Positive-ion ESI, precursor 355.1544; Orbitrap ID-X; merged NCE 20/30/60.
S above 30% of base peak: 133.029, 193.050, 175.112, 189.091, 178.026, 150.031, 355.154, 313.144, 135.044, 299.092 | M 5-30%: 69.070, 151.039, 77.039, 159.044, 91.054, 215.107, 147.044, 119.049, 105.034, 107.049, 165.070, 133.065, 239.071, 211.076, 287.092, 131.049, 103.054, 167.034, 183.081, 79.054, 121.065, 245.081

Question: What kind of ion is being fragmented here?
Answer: [M+H]+
Question: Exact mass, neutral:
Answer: 354.1467
Question: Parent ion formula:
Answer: C21H23O5+
Question: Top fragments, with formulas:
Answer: 313.144 C19H21O4+, 193.050 C10H9O4+, 189.091 C12H13O2+, 178.026 C9H6O4+, 175.112 C12H15O+, 150.031 C8H6O3+, 135.044 C8H7O2+, 133.029 C8H5O2+
Question: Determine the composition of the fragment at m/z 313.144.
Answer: C19H21O4+
Question: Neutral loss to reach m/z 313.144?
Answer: C2H2O
Question: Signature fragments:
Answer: 77.039 = phenyl, 69.070 = prenyl cation
Question: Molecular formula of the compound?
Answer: C21H22O5
Question: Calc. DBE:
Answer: 11
Question: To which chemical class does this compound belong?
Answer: Phenylpropanoids and polyketides > Linear 1,3-diarylpropanoids > Chalcones and dihydrochalcones
Question: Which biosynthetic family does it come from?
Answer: Shikimates and Phenylpropanoids; Flavonoids; Chalcones
Question: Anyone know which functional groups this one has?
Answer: ketone; phenol; methoxy; benzene ring; prenyl
Question: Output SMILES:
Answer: COc1c(C=CC(=O)c2ccc(O)c(CC=C(C)C)c2)ccc(O)c1O
Question: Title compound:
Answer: Licochalcone D
